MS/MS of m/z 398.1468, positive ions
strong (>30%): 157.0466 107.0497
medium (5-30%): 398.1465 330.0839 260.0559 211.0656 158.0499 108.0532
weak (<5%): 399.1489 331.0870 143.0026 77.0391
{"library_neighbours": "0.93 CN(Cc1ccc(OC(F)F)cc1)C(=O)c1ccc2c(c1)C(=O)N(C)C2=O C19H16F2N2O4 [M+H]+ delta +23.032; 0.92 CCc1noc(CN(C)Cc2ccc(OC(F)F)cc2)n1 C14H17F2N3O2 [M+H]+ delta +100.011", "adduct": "[M+H]+", "formula": "C17H21F2N5O2S", "diagnostic_ions": "77.0391 = phenyl", "groups": "amide, thioether, benzene ring", "smiles": "CN(Cc1ccc(OC(F)F)cc1)C(=O)CSc1nnnn1C1CCCC1", "instrument": "Bruker timsTOF Pro 2", "collision_energy": "stepped 20/40/60 eV", "ccs": "187.8"}
